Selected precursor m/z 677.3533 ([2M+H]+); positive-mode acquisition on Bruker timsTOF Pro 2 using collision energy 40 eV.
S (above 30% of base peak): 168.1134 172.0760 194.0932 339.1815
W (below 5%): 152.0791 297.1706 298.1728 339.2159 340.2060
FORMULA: C19H22N4O2
SMILES: n1c(C2CCCN(C(=O)c3cc4c(C)cc(C)cc4[nH]3)C2)noc1C
